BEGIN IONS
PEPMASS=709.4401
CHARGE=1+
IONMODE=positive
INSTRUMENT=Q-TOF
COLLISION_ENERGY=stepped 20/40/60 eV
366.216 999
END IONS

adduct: [2M+Na]+
formula: C20H29N3O2
fragments: 366.216 C20H29N3NaO2+
